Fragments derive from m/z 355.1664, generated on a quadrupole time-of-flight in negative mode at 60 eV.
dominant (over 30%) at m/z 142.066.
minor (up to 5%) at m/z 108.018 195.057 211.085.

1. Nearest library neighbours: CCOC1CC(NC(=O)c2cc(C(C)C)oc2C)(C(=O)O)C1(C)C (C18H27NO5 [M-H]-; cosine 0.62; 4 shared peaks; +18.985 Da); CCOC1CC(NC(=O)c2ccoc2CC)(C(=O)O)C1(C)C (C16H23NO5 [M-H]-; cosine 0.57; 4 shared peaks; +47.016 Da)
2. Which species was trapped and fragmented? [M+HCOO]-
3. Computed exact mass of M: 310.1681
4. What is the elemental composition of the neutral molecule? C19H22N2O2
5. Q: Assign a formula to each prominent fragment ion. 195.057 C12H7N2O-, 142.066 C10H8N-
6. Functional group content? amide; alcohol; benzene ring; pyridine
7. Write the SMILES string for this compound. Cc1c(C(=O)NC2CC3CC(CO)CC32)cnc2ccccc12
